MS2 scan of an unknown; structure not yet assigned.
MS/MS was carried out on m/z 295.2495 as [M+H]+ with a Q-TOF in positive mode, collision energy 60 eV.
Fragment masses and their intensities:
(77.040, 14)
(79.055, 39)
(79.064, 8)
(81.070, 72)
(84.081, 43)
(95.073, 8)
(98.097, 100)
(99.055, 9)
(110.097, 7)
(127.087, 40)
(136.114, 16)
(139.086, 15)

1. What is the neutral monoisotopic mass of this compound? 294.2420
2. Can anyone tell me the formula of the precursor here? C16H31N4O+
3. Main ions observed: 127.087 C6H11N2O+, 98.097 C6H12N+, 84.081 C5H10N+, 81.070 C6H9+, 79.055 C6H7+
4. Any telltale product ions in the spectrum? 84.081 = tetrahydropyridinium (piperidine type)
5. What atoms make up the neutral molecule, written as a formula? C16H30N4O
6. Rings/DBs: 4
7. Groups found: primary amine, tertiary amine, urea, piperidine
8. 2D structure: NC1CCCCC1NC(=O)NC1CCN(CC2CC2)CC1
